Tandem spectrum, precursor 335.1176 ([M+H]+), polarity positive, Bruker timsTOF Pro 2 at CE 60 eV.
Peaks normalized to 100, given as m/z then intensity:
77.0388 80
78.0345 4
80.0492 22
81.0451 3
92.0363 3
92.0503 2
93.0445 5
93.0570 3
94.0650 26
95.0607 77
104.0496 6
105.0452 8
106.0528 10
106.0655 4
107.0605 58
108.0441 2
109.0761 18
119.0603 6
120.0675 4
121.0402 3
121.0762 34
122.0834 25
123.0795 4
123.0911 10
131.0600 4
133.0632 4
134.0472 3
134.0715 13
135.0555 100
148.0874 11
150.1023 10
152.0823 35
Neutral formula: C15H18N4O3S
Structure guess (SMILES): Cn1cc(C2CN(S(=O)(=O)c3ccccc3)CC2C(N)=O)cn1
